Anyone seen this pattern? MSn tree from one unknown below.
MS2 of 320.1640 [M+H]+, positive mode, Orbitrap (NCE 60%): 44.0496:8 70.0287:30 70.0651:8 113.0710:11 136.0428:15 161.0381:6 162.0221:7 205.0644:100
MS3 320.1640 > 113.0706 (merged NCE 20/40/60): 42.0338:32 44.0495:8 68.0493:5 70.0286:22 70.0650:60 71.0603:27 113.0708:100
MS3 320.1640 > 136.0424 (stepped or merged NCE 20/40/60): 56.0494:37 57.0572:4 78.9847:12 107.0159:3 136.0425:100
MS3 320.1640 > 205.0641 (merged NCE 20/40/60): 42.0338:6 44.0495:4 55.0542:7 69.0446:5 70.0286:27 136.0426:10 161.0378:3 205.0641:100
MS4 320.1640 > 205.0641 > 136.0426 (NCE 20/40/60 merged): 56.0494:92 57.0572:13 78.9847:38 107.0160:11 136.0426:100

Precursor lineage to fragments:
C13H26N3O4S+ -(C8H17NO3S)-> C5H9N2O+
C13H26N3O4S+ -(C9H16N2O2)-> C4H10NO2S+
C13H26N3O4S+ -(C6H13NO)-> C7H13N2O3S+ -(C3H3NO)-> C4H10NO2S+
formula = C13H25N3O4S
smiles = CC1(C)COCCN1CCNC(=O)N1CCS(=O)(=O)CC1
